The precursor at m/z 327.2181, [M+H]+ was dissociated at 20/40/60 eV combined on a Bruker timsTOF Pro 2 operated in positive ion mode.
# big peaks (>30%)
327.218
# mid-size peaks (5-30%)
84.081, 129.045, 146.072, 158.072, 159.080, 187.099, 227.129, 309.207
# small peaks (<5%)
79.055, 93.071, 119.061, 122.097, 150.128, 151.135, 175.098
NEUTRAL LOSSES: H2O (water) to 309.207
FORMULA: C19H26N4O
SMILES: Nc1nc(CN2CCCC2C2CCCCC2O)nc2ccccc12
NAME: 2-{1-[(4-aminoquinazolin-2-yl)methyl]pyrrolidin-2-yl}cyclohexan-1-ol
